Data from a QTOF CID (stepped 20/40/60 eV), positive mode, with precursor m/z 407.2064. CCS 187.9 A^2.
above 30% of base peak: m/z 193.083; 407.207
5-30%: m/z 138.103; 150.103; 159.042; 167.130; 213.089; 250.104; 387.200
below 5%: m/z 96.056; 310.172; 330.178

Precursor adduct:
[M+H]+
Which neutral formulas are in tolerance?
C18H34F4OS2 (+1.0 ppm), C21H25F3N4O (+2.7 ppm), C11H32ClN8O4P (+4.6 ppm), C16H32ClN6O2P (-5.3 ppm), C21H31N2O4P (-7.4 ppm); 102 CHNOPSFCl formulas within 10 ppm
Elemental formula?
C21H25F3N4O
MS2 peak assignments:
387.200 C21H25F2N4O+, 250.104 C14H14F2NO+, 213.089 C12H12F3+, 193.083 C12H11F2+, 159.042 C8H6F3+
Losses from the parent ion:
FH (hydrogen fluoride) to 387.200
Annotation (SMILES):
O=C(NCc1nnc2n1CCCCC2)C1(c2cccc(C(F)(F)F)c2)CCCC1
